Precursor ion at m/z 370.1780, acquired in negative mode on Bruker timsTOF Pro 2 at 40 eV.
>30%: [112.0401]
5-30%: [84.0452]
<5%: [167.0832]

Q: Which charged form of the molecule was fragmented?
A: [M+HCOO]-
Q: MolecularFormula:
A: C16H24FN3O3
Q: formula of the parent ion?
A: C17H25FN3O5-
Q: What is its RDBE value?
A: 6
Q: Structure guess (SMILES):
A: CNC(=O)C1CC(=O)N(C2CN(C(=O)C3(F)CCCCC3)C2)C1
Q: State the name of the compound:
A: 1-[1-(1-fluorocyclohexanecarbonyl)azetidin-3-yl]-N-methyl-5-oxopyrrolidine-3-carboxamide
